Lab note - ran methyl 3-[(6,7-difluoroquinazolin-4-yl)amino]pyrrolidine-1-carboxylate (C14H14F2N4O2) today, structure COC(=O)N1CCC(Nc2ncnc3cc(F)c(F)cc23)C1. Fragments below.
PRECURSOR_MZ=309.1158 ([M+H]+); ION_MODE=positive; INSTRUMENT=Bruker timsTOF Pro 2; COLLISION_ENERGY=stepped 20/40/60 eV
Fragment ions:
82.065 6 C5H8N+
128.071 6 C6H10NO2+
165.027 12 C8H3F2N2+
167.042 4 C8H5F2N2+
181.058 4
182.053 25 C8H6F2N3+
194.054 4 C9H6F2N3+
206.053 11 C10H6F2N3+
208.032 4
234.084 5 C12H10F2N3+
277.090 31 C13H11F2N4O+
309.116 100 C14H15F2N4O2+
Collision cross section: 164.0
